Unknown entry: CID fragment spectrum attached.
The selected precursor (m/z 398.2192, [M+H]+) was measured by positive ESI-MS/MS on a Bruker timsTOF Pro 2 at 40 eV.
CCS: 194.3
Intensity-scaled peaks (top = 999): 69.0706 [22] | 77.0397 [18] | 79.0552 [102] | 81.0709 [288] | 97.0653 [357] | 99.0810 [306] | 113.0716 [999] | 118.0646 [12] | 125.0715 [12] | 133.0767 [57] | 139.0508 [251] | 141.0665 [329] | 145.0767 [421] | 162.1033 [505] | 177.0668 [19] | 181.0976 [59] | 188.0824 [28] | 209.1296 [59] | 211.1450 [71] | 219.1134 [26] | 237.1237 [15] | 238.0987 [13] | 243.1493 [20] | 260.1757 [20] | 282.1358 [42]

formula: C21H27N5O3
smiles: O=C(NCCc1ccc2cn[nH]c2c1)c1c(C)nn(C)c1OCC1CCCCO1
